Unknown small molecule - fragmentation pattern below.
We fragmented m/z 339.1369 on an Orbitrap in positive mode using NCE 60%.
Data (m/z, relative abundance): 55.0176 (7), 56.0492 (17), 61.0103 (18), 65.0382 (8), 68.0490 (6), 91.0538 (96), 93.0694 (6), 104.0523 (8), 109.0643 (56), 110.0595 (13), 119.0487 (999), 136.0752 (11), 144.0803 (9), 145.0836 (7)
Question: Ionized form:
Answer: [M+H]+
Question: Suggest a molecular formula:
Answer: C16H22N2O4S
Question: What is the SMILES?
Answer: CSCCC(NC(=O)CCNC(=O)c1ccc(C)cc1)C(=O)O
